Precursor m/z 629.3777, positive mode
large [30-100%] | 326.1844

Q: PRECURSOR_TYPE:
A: [2M+Na]+
Q: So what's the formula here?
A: C17H25N3O2
Q: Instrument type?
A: Bruker timsTOF Pro 2
Q: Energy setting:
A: 40 eV
Q: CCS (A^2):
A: 247.7
